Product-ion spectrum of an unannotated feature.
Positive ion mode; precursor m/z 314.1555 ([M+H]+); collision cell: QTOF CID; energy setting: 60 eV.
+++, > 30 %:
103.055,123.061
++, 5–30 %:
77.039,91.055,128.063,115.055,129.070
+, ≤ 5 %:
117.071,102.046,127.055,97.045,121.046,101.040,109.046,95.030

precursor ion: C19H21FNO2+
formula: C19H20FNO2
rdbe: 10
smiles: CC(C(=O)N1CC(CO)(c2ccccc2)C1)c1ccccc1F
